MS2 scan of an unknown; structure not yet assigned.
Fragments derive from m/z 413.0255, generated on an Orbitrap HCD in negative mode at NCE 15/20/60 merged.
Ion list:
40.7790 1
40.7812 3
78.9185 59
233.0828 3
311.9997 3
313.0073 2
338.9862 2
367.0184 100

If [M+HCOO]- is correct, the neutral compound is 413.0255 - 44.9982 = 368.0273 Da.
Elemental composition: C17H13BrN4O, +0.1 ppm, RDBE 13.
Fragment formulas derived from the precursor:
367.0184 C17H12BrN4O-, loss of formic acid from the adduct (CH2O2)
233.0828 C14H9N4-, loss of C4H5BrO3
78.9185 Br-, loss of C18H14N4O3; bromide
Hence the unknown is C=CC(=O)Nc1ccc2ncnc(Nc3cccc(Br)c3)c2c1, corresponding to C17H13BrN4O.
Natural-product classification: Alkaloids / Anthranilic acid alkaloids
